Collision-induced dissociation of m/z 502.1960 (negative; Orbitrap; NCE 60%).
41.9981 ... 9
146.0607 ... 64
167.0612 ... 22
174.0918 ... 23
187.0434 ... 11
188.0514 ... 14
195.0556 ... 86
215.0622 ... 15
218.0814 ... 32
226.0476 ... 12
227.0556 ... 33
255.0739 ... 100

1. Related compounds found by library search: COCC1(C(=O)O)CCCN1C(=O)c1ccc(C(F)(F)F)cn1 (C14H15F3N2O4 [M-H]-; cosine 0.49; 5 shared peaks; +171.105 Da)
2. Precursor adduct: [M-H]-
3. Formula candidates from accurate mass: C26H28F3N3O4 (+0.2 ppm), C16H26F5N9O4 (+1.0 ppm), C26H32Cl2FN5 (+2.8 ppm), C21H37ClF2NO6P (+3.5 ppm), C32H26FN3O2 (+4.7 ppm); 142 CHNOPSFCl formulas within 5 ppm
4. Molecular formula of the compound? C26H28F3N3O4
5. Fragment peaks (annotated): 218.0814 C12H12NO3-, 215.0622 C12H8FN2O-, 174.0918 C11H12NO-, 167.0612 C11H7N2-, 146.0607 C9H8NO-, 41.9981 CNO-
6. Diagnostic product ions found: 41.9981 = cyanate
7. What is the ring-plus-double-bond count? 13
8. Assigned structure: CCCC(Oc1cc(C)c(-n2cc(C(F)(F)F)cn2)c(C)c1)c1ccc(C(=O)NCCC(=O)O)cc1
9. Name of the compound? glucagon receptor antagonists-4
